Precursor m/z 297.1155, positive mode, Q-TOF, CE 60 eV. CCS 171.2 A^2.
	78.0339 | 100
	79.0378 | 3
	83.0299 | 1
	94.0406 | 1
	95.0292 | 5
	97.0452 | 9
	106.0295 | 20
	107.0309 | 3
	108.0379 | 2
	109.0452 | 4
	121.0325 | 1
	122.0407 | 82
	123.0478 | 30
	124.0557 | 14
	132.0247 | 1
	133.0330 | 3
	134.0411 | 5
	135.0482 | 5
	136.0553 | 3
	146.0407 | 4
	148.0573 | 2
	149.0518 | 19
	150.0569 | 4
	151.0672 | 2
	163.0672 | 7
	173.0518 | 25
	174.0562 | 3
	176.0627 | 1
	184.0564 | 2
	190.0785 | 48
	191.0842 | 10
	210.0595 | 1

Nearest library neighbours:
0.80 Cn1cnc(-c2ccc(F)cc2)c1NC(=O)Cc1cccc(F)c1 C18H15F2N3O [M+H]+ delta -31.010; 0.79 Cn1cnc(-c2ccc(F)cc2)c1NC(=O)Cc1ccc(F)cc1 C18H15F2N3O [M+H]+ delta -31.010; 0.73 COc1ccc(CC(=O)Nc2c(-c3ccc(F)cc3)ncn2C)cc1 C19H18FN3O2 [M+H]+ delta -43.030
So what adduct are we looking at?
[M+H]+
MONOISOTOPIC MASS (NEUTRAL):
296.1073
Anyone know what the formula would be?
C16H13FN4O
Formula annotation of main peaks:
190.0785 C10H9FN3+, 173.0518 C10H6FN2+, 78.0339 C5H4N+
What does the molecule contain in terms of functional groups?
amide, benzene ring, pyridine, imidazole, aryl fluoride
Structural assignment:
Cn1cnc(-c2ccc(F)cc2)c1NC(=O)c1cccnc1
